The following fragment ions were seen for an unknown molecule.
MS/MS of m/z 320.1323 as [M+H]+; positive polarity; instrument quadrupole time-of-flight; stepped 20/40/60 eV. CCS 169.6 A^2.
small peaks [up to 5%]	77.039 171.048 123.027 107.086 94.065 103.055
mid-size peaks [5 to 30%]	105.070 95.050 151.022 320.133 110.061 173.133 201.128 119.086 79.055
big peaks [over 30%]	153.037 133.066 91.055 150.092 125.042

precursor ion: C17H22NO3S+
diagnostic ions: 77.039 = phenyl
formula: C17H21NO3S
rdbe: 8
groups: amide; benzene ring; alkyne
smiles: C#CCNC(=O)C1(S(=O)(=O)c2cc(C)ccc2C)CCCC1
